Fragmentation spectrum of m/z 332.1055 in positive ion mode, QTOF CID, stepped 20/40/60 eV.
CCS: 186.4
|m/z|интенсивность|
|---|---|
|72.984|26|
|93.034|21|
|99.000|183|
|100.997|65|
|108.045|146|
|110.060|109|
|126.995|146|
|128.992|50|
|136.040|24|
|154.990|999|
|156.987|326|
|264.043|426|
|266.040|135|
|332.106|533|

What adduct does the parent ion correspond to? [M+H]+
MolecularFormula: C18H18ClNO3
Major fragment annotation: 264.043 C13H11ClNO3+; 154.990 C7H4ClO2+; 126.995 C6H4ClO+; 108.045 C6H6NO+; 99.000 C5H4Cl+
Compound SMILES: c1cc(C(=O)Nc2ccc(OC3CCCC3)cc2)cc(Cl)c1O
Common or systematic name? 3-chloro-N-[4-(cyclopentyloxy)phenyl]-4-hydroxybenzamide
